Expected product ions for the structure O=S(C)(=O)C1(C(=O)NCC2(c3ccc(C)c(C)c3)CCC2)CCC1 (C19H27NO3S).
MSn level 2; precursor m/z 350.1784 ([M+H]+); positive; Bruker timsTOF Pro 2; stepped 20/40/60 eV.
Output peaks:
350.1790 11 C19H28NO3S+
244.1007 4 C11H18NO3S+
178.0536 4 C6H12NO3S+
173.1331 44 C13H17+
119.0859 100 C9H11+
117.0702 3 C9H9+
91.0545 9 C7H7+
67.0550 3 C5H7+
CCS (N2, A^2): 181.0
